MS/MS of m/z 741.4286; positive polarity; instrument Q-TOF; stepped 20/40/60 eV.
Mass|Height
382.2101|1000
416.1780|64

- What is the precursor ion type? [2M+Na]+
- Formula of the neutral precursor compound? C20H29N3O3
- Which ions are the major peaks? 382.2101 C20H29N3NaO3+
